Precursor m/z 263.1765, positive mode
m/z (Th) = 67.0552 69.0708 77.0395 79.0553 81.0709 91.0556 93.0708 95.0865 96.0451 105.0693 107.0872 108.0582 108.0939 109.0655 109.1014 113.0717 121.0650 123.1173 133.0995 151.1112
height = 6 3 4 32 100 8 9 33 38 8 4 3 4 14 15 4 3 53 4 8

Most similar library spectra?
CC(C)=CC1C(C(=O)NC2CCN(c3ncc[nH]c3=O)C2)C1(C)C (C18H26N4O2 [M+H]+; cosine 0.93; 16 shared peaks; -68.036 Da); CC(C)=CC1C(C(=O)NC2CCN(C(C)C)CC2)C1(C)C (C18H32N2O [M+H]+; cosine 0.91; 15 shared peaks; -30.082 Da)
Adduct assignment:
[M+H]+
Candidate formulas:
C8H22N8S (+1.6 ppm), C15H22N2O2 (+4.2 ppm), C10H23ClN6 (+7.4 ppm), C12H26N2O2S (-8.7 ppm), C10H20F2N6 (-9.6 ppm); 8 CHNOPSFCl formulas within 10 ppm
Anyone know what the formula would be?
C15H22N2O2
What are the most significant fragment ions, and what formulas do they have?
123.1173 C9H15+; 96.0451 C5H6NO+; 81.0709 C6H9+
Structure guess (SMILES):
CC(C)=CC1C(C(=O)NCc2cc(C)on2)C1(C)C
Instrument:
Bruker timsTOF Pro 2
CE:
40 eV
CCS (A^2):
245.8
